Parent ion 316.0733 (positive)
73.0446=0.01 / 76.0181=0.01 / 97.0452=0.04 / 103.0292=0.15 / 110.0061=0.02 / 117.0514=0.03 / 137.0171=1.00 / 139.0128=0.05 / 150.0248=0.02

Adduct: [M+H]+
Candidate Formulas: C9H15ClF5NO3 (-0.1 ppm), C13H12F3N3OS (+2.2 ppm), C18H9F4N (-3.5 ppm); 64 CHNOPSFCl formulas within 10 ppm
Formula: C13H12F3N3OS
Fragments: 137.0171 C6H5N2S+; 97.0452 C6H6F+
Smiles: CC(NC(=O)c1nc2cccnc2s1)(C1CC1)C(F)(F)F
Instrument: Bruker timsTOF Pro 2
Collision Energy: 40 eV
Ccs: 172.7
